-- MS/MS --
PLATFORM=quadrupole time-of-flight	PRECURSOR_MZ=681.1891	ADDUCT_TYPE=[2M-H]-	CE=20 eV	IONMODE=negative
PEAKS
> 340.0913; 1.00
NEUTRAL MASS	341.0976
FORMULA	C18H13F2N3O2
